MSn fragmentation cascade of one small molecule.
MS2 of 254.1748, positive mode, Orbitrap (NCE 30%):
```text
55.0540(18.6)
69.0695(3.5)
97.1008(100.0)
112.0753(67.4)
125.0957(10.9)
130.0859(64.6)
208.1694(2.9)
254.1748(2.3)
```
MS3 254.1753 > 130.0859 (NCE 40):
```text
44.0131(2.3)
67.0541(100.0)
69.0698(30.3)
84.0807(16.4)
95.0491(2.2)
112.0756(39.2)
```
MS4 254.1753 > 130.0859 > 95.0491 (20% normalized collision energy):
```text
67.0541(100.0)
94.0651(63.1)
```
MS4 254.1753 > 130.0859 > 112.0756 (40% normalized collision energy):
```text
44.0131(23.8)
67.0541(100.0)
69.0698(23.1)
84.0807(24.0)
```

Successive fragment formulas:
C14H24NO3+ -(C8H12O)-> C6H12NO2+ -(H5NO)-> C6H7O+
C14H24NO3+ -(C8H12O)-> C6H12NO2+ -(H2O)-> C6H10NO+
Question: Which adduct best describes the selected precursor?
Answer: [M+H]+
Question: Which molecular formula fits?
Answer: C14H23NO3
Question: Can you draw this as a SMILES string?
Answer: O=C(O)C1CCC(NC(=O)C2CCCCCC2)C1
